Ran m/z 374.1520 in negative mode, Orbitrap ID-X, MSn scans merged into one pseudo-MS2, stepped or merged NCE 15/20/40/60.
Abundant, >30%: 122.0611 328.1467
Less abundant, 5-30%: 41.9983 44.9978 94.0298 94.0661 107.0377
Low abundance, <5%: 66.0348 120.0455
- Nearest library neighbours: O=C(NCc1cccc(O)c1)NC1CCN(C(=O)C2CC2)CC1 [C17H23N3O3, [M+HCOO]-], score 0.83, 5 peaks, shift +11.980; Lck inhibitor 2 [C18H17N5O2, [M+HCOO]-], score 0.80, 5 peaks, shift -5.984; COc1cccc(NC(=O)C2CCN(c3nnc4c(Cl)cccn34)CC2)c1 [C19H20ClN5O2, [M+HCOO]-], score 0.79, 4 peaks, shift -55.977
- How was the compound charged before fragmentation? [M+HCOO]-
- what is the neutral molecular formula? C18H20FN3O2
- Annotate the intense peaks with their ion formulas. 328.1467 C18H19FN3O2-, 122.0611 C7H8NO-, 120.0455 C7H6NO-, 107.0377 C6H5NO-, 94.0661 C6H8N-, 94.0298 C5H4NO-, 41.9983 CNO-
- Fingerprint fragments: 41.9983 = cyanate
- Output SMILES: c1(CC)cc(C(=O)NC2CCN(c3ccccc3F)C2)cc(=O)[nH]1
- Identified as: 6-ethyl-N-[1-(2-fluorophenyl)pyrrolidin-3-yl]-2-oxo-1,2-dihydropyridine-4-carboxamide
